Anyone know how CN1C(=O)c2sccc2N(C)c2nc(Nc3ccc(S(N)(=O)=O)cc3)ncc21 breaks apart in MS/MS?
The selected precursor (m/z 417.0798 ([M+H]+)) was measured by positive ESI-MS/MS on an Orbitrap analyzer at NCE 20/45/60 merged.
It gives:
(140.016; 7)
(205.030; 9)
(206.038; 9)
(220.054; 100)
(279.070; 6)
(336.092; 6)
(390.070; 8)
(417.080; 64)
